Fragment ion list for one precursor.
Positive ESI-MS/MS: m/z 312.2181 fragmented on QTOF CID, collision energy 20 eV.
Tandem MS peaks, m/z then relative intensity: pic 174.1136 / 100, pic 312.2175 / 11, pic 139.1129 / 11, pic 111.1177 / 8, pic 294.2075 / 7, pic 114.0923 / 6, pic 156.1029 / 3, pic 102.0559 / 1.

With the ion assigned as [M+H]+, the free molecule has mass 312.2181 - 1.0073 = 311.2108.
Note: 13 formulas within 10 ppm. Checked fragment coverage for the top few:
C10H29N7O2S +1.5 ppm, 90%
C17H29NO4 +3.7 ppm, 100%
C11H30N5O3P +7.1 ppm, 90%
Result: C17H29NO4 explains the most MS/MS signal at +3.7 ppm, RDBE 4.
Top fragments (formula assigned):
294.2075 C17H28NO3+, loss of water (H2O)
174.1136 C8H16NO3+, loss of C9H14O
156.1029 C8H14NO2+, loss of C9H16O2
139.1129 C9H15O+, loss of C8H15NO3
114.0923 C6H12NO+, loss of C11H18O3
111.1177 C8H15+, loss of C9H15NO4
Cleaved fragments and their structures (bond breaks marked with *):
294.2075 *C(=O)CCN(C(=O)CC1CCCCCC1)C1CCOCC1
174.1136 *N(CCC(=O)O)C1CCOCC1
139.1129 *C(=O)CC1CCCCCC1
114.0923 *CN(*)C1CCOCC1
Confirmed: O=C(O)CCN(C(=O)CC1CCCCCC1)C1CCOCC1 (C17H29NO4).
